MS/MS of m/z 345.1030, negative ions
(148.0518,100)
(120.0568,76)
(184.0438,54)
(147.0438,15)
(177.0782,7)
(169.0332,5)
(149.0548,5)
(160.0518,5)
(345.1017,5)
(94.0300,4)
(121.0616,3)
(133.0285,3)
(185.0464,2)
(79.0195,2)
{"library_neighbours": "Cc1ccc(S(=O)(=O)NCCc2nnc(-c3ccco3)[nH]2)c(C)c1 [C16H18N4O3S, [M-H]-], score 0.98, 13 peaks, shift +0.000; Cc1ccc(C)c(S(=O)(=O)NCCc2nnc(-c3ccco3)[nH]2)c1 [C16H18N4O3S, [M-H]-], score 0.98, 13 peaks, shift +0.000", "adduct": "[M-H]-", "formula": "C16H18N4O3S", "fragments": "184.0438 C8H10NO2S-, 177.0782 C8H9N4O-, 169.0332 C8H9O2S-, 160.0518 C8H6N3O-, 148.0518 C7H6N3O-, 120.0568 C6H6N3-", "smiles": "c1c(S(=O)(=O)NCCc2nnc(-c3ccco3)[nH]2)ccc(C)c1C", "instrument": "Bruker timsTOF Pro 2", "collision_energy": "40 eV", "ccs": "176.8"}
